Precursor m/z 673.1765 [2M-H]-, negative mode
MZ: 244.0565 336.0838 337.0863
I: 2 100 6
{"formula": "C12H17F2N3O4S", "instrument": "Bruker timsTOF Pro 2", "collision_energy": "20 eV", "ccs": "230.6"}
